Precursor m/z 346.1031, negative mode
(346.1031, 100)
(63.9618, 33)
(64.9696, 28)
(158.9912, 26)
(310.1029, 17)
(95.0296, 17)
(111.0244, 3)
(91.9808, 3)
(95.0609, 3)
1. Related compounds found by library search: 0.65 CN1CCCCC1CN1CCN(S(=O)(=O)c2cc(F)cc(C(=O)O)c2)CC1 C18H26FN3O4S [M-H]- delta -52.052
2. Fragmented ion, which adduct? [M-H]-
3. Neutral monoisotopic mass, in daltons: 347.1104
4. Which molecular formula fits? C17H18FN3O2S
5. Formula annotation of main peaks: 95.0296 C6H4F-; 64.9696 HO2S-; 63.9618 O2S-
6. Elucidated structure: CCCn1cnc2cc(CNS(=O)(=O)c3ccc(F)cc3)ccc21
7. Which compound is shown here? 4-FLUORO-N-[(1-PROPYL-1H-1,3-BENZODIAZOL-5-YL)METHYL]BENZENE-1-SULFONAMIDE
8. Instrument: Orbitrap ID-X
9. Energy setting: stepped or merged NCE 20/45/60
